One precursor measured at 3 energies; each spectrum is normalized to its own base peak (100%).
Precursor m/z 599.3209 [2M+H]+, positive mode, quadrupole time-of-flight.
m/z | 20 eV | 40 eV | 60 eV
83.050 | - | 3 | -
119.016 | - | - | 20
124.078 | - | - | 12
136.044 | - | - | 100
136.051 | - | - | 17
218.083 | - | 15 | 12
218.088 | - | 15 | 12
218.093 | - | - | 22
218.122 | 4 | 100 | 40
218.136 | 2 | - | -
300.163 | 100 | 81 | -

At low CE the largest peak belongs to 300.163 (C15H26NO3S+); by high CE, 136.044 (C4H10NO2S+) is largest.
fragments	300.163 C15H26NO3S+, 218.122 C10H20NO2S+, 218.083 C9H16NO3S+, 136.044 C4H10NO2S+, 119.016 C4H7O2S+
formula	C15H25NO3S
smiles	C=CCCC(=O)N(C1CCCCC1)C1CCS(=O)(=O)C1
